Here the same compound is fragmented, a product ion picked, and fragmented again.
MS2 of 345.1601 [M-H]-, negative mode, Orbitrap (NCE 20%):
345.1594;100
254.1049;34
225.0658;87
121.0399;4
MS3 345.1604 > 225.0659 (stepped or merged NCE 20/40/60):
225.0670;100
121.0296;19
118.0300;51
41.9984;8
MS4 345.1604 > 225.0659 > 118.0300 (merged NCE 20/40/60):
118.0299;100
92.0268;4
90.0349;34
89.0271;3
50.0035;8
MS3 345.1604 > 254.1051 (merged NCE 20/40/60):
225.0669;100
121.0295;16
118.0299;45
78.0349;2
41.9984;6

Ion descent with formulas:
C22H21N2O2- -(C9H12)-> C13H9N2O2- -(C6H5NO)-> C7H4NO-
C22H21N2O2- -(C7H7)-> C15H14N2O2-
Formula	C22H22N2O2
Smiles	c1(C(=O)NC(Cc2ccccc2)c2ccc(OCC)cc2)ccncc1
Name	N-[1-(4-ethoxyphenyl)-2-phenylethyl]isonicotinamide
